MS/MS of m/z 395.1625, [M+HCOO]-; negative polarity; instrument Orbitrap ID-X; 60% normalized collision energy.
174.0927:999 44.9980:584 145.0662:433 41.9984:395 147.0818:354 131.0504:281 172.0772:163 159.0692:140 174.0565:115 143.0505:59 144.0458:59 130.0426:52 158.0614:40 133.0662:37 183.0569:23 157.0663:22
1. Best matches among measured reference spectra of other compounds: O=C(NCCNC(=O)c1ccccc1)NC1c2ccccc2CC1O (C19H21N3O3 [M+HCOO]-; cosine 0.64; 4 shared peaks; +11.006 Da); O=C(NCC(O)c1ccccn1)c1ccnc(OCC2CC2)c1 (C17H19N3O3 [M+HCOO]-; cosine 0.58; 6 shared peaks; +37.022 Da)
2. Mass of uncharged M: 350.1630
3. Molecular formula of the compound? C21H22N2O3
4. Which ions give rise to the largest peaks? 174.0927 C11H12NO-; 147.0818 C10H11O-; 145.0662 C10H9O-; 131.0504 C9H7O-; 41.9984 CNO-
5. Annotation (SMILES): NC(=O)c1ccccc1CCC(=O)N1Cc2ccc(O)cc2C2(CC2)C1
